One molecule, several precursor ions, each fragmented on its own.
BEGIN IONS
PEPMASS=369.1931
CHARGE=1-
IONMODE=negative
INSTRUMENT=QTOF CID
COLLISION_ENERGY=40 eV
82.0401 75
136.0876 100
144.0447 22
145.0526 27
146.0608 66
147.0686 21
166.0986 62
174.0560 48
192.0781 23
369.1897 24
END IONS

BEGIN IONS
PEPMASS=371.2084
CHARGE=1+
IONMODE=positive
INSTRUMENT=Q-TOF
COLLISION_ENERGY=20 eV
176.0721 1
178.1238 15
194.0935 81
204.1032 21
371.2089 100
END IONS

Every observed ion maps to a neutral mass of 370.2004 from 369.1931 as [M-H]-, 370.2011 from 371.2084 as [M+H]+.
1. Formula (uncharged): C20H26N4O3
2. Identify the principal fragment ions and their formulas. from the [M+H]+ precursor, 204.1032 C12H14NO2+; 194.0935 C9H12N3O2+; 178.1238 C11H16NO+
3. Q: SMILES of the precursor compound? CCOc1ccc2c(c1)CN(C(=O)Nc1ccnn1CC1CCOC1)CC2
